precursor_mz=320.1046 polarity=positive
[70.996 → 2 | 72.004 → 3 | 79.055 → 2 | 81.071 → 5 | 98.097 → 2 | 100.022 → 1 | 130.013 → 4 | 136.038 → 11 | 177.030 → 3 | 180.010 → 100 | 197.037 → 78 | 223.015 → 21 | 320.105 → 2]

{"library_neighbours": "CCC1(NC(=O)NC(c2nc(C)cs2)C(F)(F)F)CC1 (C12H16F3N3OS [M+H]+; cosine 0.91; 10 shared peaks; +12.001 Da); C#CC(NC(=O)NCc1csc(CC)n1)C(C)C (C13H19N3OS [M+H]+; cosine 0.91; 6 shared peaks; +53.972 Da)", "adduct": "[M+H]+", "formula": "C13H16F3N3OS", "fragments": "223.015 C7H6F3N2OS+, 197.037 C6H8F3N2S+, 180.010 C6H5F3NS+, 81.071 C6H9+", "smiles": "Cc1csc(C(NC(=O)NC2CC3CC3C2)C(F)(F)F)n1", "instrument": "Bruker timsTOF Pro 2", "collision_energy": "stepped 20/40/60 eV", "ccs": "167.3"}
